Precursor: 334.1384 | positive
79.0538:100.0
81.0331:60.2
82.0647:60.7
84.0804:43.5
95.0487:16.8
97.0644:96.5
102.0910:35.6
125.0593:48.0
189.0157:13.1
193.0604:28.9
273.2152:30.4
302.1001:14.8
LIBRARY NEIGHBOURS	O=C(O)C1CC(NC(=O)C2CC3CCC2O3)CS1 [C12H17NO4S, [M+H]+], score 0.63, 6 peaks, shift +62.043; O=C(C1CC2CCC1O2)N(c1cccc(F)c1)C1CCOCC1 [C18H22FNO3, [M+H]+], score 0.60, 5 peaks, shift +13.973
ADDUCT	[M+H]+
FORMULA	C16H19N3O5
DIAGNOSTIC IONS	84.0804 = tetrahydropyridinium (piperidine type)
SMILES	O=C(NC1C2CN(C(=O)c3coc(=O)[nH]3)CC21)C1CC2CCC1O2
INSTRUMENT	Orbitrap ID-X
COLLISION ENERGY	30% (normalized)
